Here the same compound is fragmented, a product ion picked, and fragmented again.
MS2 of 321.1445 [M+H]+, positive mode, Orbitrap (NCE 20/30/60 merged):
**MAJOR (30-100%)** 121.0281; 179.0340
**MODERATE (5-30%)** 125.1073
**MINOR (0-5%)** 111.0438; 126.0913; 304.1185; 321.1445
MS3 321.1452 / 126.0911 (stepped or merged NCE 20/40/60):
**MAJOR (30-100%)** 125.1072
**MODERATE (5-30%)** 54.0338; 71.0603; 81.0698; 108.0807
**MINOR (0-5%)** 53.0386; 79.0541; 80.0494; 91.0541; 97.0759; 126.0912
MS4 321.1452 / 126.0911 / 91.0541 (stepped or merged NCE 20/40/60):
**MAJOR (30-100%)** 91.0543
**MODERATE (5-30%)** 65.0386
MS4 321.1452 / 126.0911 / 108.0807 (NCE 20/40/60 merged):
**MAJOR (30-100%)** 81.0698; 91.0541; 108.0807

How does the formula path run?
C16H21N2O5+, minus C9H9NO4 gives C7H12NO+, minus H5NO gives C7H7+
C16H21N2O5+, minus C9H9NO4 gives C7H12NO+, minus H2O gives C7H10N+
Give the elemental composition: C16H20N2O5
Molecular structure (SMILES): NC(=O)C1CCCC(NC(=O)c2ccc(OCC(=O)O)cc2)C1
